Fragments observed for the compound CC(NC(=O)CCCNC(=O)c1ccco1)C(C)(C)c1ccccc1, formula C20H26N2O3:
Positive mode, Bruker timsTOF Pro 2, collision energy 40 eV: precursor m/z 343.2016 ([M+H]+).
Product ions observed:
86.0604 14 C4H8NO+, 91.0546 28, 95.0132 100 C5H3O2+, 105.0702 27 C8H9+, 147.1172 3 C11H15+, 180.0659 2 C9H10NO3+
Collision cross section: 184.6
